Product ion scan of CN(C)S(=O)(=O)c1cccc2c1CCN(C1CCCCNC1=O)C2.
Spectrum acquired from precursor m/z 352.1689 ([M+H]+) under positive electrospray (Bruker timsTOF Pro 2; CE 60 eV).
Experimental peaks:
strong (>30%): 84.081 [C5H10N+] 115.055 [C9H7+] 130.066 [C9H8N+]
medium (5-30%): 86.097 [C5H12N+] 91.054 [C7H7+] 96.081 [C6H10N+] 103.055 [C8H7+] 112.076 [C6H10NO+] 117.070 [C9H9+] 129.058 [C9H7N+] 132.080 [C9H10N+] 146.060 154.066 [C11H8N+] 155.073 156.081 [C11H10N+] 169.089 170.097 [C12H12N+] 171.104 [C12H13N+] 172.113 [C12H14N+] 186.092 [C12H12NO+]
CCS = 183.7
